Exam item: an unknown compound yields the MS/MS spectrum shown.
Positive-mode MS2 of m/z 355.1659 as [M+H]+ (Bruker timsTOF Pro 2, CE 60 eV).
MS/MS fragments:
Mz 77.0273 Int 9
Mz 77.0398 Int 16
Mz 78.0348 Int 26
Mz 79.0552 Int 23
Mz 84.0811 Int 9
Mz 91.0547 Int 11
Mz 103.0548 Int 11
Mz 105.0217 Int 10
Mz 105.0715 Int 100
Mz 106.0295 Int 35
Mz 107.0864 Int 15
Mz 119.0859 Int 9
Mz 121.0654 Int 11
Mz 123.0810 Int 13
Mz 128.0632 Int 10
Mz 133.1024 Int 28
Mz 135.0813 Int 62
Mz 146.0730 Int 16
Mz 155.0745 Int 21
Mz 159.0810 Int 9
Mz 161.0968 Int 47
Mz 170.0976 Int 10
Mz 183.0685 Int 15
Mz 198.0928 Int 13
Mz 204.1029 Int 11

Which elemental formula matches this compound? C20H22N2O4. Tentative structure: Cc1ccc(OC2CCN(C(=O)c3ccc(C(=O)O)nc3)CC2)cc1C.
